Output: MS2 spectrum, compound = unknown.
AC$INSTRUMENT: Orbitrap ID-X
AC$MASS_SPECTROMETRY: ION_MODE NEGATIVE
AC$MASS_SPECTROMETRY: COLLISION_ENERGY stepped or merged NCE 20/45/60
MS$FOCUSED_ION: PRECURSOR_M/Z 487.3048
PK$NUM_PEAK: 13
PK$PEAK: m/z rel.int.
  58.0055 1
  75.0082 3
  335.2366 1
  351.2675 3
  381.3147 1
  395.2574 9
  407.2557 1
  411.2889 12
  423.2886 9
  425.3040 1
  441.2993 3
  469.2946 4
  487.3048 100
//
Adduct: [M-H]-
So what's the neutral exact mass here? 488.3138
What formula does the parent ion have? C29H43O6-
Peak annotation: 423.2886 C28H39O3-, 411.2889 C27H39O3-, 395.2574 C26H35O3-
What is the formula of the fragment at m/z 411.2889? C27H39O3-
Product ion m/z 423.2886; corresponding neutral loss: CH4O3
MolecularFormula: C29H44O6
What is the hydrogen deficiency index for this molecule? 8
Into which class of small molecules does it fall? Steroids and steroid derivatives / Hydroxysteroids
Biosynthetic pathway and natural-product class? Terpenoids > Triterpenoids > Oleanane triterpenoids
What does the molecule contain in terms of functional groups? carboxylic acid, alcohol
Structure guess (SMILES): CC1(C)CCC2(C(=O)O)CCC3=C(CCC4C3(C)CCC3C4(C)CC(O)C(O)C3(C)C(=O)O)C2C1
Substance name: Polygalic acid
